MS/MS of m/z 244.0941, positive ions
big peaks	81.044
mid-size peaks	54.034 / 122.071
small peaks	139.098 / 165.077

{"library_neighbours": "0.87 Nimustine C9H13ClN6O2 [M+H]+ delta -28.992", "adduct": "[M+Na]+", "neutral_mass": "221.1052", "candidate_formulas": "C10H17F2NS (-0.4 ppm), C12H15NO3 (-1.4 ppm), C7H16ClN5O (+2.4 ppm), C6H16N5O2P (+3.2 ppm)", "formula": "C12H15NO3", "precursor_ion": "C12H15NNaO3+", "groups": "carbamate, benzene ring", "smiles": "Cc1cc(C)cc(OCC2CNC(=O)O2)c1", "name": "metaxalone", "instrument": "Orbitrap ID-X", "collision_energy": "60% (normalized)"}
